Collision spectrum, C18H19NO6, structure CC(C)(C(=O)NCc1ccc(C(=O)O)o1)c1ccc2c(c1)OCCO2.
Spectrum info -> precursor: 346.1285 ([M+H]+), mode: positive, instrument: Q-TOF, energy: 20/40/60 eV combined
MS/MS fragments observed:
strong (>30%): 177.092 [C11H13O2+]
medium (5-30%): 346.130 [C18H20NO6+] 328.119 [C18H18NO5+] 175.076 [C11H11O2+] 149.060 [C9H9O2+] 125.024 [C6H5O3+] 97.029 [C5H5O2+] 79.019 [C5H3O+]
weak (<5%): 137.060 [C8H9O2+] 136.053 [C8H8O2+]
CCS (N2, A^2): 182.1
